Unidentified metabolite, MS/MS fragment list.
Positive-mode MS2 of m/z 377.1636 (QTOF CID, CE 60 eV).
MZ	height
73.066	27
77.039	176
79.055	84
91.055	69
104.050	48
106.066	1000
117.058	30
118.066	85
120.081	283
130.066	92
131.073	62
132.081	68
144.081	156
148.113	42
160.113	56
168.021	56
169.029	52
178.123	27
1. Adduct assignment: [M+H]+
2. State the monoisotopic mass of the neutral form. 376.1554
3. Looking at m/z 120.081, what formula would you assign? C8H10N+
4. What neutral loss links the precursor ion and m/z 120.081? C12H16ClNO3
5. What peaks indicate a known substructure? 77.039 = phenyl
6. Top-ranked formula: C20H25ClN2O3
7. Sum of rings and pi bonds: 9
8. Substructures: amide, alcohol, methoxy, aniline nitrogen, benzene ring, aryl chloride
9. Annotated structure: CCC(O)CN(CC(=O)Nc1cc(C)c(Cl)cc1OC)c1ccccc1
